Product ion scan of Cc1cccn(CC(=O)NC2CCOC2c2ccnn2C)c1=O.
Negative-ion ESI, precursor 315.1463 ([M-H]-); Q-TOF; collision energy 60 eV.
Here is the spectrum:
Minor [<5%] at m/z 94.0676	120.0450.
Intermediate [5-30%] at m/z 78.0353	81.0222	92.0510	95.0500	107.0378	122.0601.
Dominant [>30%] at m/z 108.0454.
CCS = 176.9
